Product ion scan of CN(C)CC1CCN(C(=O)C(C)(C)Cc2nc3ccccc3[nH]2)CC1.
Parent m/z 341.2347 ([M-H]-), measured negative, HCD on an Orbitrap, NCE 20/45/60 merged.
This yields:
121.0653 49
130.0532 619
131.0610 76
157.0761 51
171.0923 118
184.0638 135
199.0877 575
341.2348 999
